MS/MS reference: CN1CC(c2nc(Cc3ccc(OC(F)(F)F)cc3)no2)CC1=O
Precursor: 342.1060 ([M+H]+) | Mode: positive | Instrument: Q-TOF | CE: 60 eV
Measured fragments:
major (30-100%):
109.0450 175.0369 [C8H6F3O+] 68.9948 [CF3+]
moderate (5-30%):
98.0601 [C5H8NO+] 83.0292 190.0476 70.0653 [C4H8N+] 132.0682 [C8H8N2+] 127.0358 [C7H5F2+]
minor (0-5%):
217.0578 [C9H8F3N2O+] 131.0604 [C8H7N2+] 104.0497
